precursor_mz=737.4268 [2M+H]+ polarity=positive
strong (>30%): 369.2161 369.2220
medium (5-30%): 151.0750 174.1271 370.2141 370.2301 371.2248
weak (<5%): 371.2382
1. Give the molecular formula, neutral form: C22H28N2O3
2. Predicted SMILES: COc1ccc(CNC(=O)C(C)N2CCc3cc(C)ccc3C2)cc1OC
3. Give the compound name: N-[(3,4-dimethoxyphenyl)methyl]-2-(6-methyl-1,2,3,4-tetrahydroisoquinolin-2-yl)propanamide
4. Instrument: Bruker timsTOF Pro 2
5. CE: 40 eV
